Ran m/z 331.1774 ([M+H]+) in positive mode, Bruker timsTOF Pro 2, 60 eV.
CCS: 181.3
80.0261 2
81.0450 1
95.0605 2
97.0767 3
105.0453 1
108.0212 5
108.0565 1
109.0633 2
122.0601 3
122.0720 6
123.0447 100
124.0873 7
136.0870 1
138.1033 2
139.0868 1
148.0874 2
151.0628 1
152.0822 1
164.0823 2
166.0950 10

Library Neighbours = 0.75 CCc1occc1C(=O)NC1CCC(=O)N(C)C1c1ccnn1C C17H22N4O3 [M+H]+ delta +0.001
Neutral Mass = 330.1692
Formula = C17H22N4O3
Precursor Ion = C17H23N4O3+
Fragments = 124.0873 C6H10N3+, 123.0447 C7H7O2+, 122.0720 C6H8N3+
Groups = amide, morpholine, furan, pyrimidine
Smiles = CCc1ccc(C(=O)N2CCOC(c3ccnc(N(C)C)n3)C2)o1
